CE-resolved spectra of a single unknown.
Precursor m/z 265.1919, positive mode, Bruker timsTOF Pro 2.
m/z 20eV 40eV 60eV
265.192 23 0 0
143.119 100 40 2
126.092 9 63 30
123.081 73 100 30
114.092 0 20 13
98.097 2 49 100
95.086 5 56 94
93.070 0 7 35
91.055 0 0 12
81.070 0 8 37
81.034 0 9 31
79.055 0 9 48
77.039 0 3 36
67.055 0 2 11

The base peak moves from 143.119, C7H15N2O+, at the lowest energy to 98.097, C6H12N+, at the highest.
- PRECURSOR_TYPE: [M+H]+
- Which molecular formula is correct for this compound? C15H24N2O2
- Any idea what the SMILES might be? CC1CCC(C(N)=O)CN1C(=O)C=C1CCCCC1
